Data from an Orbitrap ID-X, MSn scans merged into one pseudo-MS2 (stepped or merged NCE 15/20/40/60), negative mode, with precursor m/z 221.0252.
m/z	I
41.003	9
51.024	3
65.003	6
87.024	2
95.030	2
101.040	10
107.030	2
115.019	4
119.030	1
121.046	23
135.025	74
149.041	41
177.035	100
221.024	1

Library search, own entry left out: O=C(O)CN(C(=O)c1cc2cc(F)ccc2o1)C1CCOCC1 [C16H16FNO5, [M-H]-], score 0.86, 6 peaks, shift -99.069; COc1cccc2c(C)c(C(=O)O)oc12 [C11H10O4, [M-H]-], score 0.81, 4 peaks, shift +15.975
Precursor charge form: [M-H]-
Which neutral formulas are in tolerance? C11H7FO4 (-1.6 ppm), C6H8ClFN4O2 (+2.2 ppm), C5H8FN4O3P (+3.0 ppm); 9 CHNOPSFCl formulas within 5 ppm
Which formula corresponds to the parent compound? C11H7FO4
MS2 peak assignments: 177.035 C10H6FO2-; 149.041 C9H6FO-; 135.025 C8H4FO-
Structural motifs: carboxylic acid; benzene ring; aryl fluoride
Canonical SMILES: Cc1c(C(=O)O)c(=O)oc2cc(F)ccc12
Compound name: 7-fluoro-4-methyl-2-oxo-2H-chromene-3-carboxylic acid
